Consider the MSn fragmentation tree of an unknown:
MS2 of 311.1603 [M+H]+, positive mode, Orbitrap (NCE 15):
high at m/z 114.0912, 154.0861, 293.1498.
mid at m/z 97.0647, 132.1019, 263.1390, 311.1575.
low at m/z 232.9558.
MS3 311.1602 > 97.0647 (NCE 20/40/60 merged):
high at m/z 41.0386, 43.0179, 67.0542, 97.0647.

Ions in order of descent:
C15H23N2O5+ -(C9H14N2O4)-> C6H9O+
- Chemical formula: C15H22N2O5
- Annotation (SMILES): COc1ccc(NC(=O)NCC2(O)CCOCC2)c(OC)c1
